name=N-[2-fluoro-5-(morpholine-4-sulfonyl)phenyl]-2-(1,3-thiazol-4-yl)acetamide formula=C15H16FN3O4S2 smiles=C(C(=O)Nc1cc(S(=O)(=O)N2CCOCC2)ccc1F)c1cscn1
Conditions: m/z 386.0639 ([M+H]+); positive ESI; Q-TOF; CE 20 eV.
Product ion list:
ProductMz	INTENSITY (%)	Annotation
98.007	62.2
126.001	100.0	C5H4NOS+
261.071	12.6	C10H14FN2O3S+
271.001	4.8	C10H8FN2O2S2+
368.054	3.7	C15H15FN3O3S2+
386.065	79.5	C15H17FN3O4S2+
